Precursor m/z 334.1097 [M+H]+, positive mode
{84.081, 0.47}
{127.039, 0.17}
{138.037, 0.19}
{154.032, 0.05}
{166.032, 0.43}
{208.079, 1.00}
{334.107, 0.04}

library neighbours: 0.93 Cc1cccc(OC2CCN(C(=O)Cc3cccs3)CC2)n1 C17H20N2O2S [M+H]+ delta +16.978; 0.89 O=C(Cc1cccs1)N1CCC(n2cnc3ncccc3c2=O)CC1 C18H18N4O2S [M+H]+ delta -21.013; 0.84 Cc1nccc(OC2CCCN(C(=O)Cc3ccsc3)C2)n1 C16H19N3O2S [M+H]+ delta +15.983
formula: C17H19NO4S
fragments: 208.079 C11H14NOS+, 166.032 C8H8NOS+, 138.037 C7H8NS+, 127.039 C6H7O3+, 84.081 C5H10N+
diagnostic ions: 84.081 = tetrahydropyridinium (piperidine type)
smiles: Cc1cc(OC2CCN(C(=O)Cc3ccsc3)CC2)cc(=O)o1
instrument: Orbitrap ID-X
collision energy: NCE 20%
